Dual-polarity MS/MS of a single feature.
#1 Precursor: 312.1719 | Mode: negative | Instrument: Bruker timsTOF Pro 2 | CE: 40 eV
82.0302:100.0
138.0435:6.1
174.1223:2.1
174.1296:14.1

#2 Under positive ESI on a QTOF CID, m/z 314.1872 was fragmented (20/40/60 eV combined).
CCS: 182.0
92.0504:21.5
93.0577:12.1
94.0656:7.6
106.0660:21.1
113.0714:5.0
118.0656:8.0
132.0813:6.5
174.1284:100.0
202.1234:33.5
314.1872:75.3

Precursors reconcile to 313.1792 from 312.1719 as [M-H]-, 313.1799 from 314.1872 as [M+H]+.
What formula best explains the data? C18H23N3O2. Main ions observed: from the [M+H]+ precursor, 202.1234 C13H16NO+; 174.1284 C12H16N+; 106.0660 C7H8N+; 93.0577 C6H7N+; 92.0504 C6H6N+. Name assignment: 2-cyclohexyl-N-[(5-methyl-1,2-oxazol-3-yl)methyl]-2-(pyridin-3-yl)acetamide. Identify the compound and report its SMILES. Cc1cc(CNC(=O)C(c2cccnc2)C2CCCCC2)no1.
